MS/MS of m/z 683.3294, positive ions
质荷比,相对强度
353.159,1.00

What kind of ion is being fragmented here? [2M+Na]+. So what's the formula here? C17H22N4O3. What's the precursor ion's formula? C34H44N8NaO6+. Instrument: Bruker timsTOF Pro 2. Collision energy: 40 eV. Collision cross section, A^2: 252.0.
